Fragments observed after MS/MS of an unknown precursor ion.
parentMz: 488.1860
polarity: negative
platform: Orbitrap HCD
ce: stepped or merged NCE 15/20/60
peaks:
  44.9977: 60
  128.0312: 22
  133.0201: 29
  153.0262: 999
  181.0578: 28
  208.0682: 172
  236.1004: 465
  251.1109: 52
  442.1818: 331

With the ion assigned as [M+HCOO]-, the free molecule has mass 488.1860 - 44.9982 = 443.1878.
Elemental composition C21H23F2N7O2 (-0.7 ppm, RDBE 13), picked from 81 formulas within 5 ppm.
Consistent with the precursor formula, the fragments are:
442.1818 C21H22F2N7O2-, loss of formic acid from the adduct (CH2O2)
251.1109 C12H13F2N4-, loss of C10H11N3O4
Correct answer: CCOc1ccccc1NC(=O)N1CCN(Cc2nnnn2-c2ccc(F)c(F)c2)CC1 with formula C21H23F2N7O2
